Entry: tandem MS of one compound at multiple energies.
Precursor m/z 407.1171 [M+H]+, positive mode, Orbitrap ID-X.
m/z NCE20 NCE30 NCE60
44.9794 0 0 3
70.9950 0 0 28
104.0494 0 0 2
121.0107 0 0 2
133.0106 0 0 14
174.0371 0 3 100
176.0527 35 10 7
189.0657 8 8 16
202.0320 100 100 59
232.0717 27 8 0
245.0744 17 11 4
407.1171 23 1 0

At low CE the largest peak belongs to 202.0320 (C11H8NOS+); by high CE, 174.0371 (C10H8NS+) is largest.
{"formula": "C21H18N4O3S", "smiles": "Cc1nc(-c2ccccc2)sc1C(=O)NCCn1nc(-c2ccco2)ccc1=O"}
